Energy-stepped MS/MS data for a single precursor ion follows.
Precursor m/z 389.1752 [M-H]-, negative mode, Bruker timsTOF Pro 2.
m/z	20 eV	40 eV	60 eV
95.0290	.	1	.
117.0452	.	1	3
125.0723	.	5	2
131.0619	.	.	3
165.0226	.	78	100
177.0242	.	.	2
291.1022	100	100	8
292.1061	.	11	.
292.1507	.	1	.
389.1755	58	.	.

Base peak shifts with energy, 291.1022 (C14H16ClN4O-) first, then 165.0226 (C8H6ClN2-) at the top of the ramp.
fragments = 291.1022 C14H16ClN4O-; 165.0226 C8H6ClN2-
formula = C20H27ClN4O2
smiles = O=C(CC(C)(C)C)N1CCCC1C(=O)NCc1nc2cccc(Cl)c2n1C
name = N-[(7-chloro-1-methyl-1H-1,3-benzodiazol-2-yl)methyl]-1-(3,3-dimethylbutanoyl)pyrrolidine-2-carboxamide
